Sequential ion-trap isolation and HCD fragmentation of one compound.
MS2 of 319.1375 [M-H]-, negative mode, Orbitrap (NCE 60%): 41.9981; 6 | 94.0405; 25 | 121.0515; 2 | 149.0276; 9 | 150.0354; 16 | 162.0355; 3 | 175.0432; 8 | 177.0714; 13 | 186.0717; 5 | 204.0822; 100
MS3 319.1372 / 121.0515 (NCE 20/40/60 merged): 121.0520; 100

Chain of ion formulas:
C16H17F2N4O-, minus C11H12F2O gives C5H5N4-
- Give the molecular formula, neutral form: C16H18F2N4O
- Structure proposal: CC(NC(=O)C1(c2ccc(F)cc2F)CCCC1)c1ncn[nH]1
